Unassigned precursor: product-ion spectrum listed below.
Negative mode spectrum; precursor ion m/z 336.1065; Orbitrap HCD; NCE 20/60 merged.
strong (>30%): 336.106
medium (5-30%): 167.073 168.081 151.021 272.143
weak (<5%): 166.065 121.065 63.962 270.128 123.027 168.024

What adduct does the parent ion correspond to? [M-H]-
Determine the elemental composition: C20H19NO2S
Q: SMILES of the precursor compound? Cc1ccc(S(=O)(=O)Nc2ccc(-c3ccccc3)cc2)c(C)c1
